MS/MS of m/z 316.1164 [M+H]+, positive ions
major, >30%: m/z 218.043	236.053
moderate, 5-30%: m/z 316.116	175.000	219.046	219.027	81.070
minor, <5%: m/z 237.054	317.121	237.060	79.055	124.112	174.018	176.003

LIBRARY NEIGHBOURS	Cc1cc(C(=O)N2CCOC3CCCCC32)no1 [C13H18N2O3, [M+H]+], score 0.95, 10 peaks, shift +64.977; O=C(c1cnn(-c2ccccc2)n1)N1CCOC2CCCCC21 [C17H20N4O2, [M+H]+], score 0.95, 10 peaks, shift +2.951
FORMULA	C15H16F3NO3
SMILES	O=C(c1cc(F)c(F)c(O)c1F)N1CCOCC12CCCC2
NAME	2,3,6-trifluoro-5-{9-oxa-6-azaspiro[4.5]decane-6-carbonyl}phenol
INSTRUMENT	Bruker timsTOF Pro 2
COLLISION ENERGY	20 eV
CCS	165.7
